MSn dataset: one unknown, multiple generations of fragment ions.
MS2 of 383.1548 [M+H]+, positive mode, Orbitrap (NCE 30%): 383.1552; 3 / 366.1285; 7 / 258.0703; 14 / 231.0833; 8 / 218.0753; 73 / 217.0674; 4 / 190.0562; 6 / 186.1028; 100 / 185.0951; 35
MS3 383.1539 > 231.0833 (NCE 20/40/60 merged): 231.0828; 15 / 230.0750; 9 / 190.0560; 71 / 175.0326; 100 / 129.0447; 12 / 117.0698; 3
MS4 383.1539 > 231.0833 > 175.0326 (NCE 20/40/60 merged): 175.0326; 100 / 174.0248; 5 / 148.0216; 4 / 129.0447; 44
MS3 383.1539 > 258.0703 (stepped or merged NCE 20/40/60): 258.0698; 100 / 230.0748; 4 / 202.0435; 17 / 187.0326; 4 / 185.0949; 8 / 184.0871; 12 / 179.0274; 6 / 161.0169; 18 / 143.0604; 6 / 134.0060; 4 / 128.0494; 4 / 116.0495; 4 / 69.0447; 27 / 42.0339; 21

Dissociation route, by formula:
C20H23N4O2S+ -(C7H11NO)-> C13H12N3OS+
- Chemical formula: C20H22N4O2S
- What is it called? A2ti-1
- What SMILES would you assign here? CCc1ccccc1-n1c(COc2ccccc2C)nnc1SCC(N)=O
